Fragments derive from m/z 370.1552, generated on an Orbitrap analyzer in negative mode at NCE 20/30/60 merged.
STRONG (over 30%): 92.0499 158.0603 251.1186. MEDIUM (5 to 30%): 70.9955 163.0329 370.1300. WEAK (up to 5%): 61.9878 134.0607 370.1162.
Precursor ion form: [M-H]-
Which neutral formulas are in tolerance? C14H27ClFN3O5 (+0.4 ppm), C18H21F4N3O (+1.1 ppm), C17H32Cl2FNS (+2.2 ppm), C23H21N3O2 (-2.4 ppm), C16H26N3O5P (+4.0 ppm); 35 CHNOPSFCl formulas within 5 ppm
Deduce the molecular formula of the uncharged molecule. C23H21N3O2
Assigned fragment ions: 251.1186 C16H15N2O-; 158.0603 C10H8NO-; 92.0499 C6H6N-
From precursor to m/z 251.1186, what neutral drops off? C7H5NO
What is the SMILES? CC1(CC(=O)Nc2ccccc2)Nc2ccccc2C(=O)N1c1ccccc1
